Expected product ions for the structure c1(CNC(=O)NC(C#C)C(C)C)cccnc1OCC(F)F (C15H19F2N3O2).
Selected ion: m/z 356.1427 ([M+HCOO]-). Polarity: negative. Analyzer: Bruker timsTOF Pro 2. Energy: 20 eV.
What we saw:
ions <- data.frame(mz = c(310.137, 284.122, 290.131, 228.114, 270.125, 264.117, 213.047, 185.060, 139.089, 201.100, 137.071, 187.071, 264.107, 184.061),
  rel_int = c(999, 883, 667, 509, 150, 120, 96, 69, 39, 30, 28, 23, 20, 20))
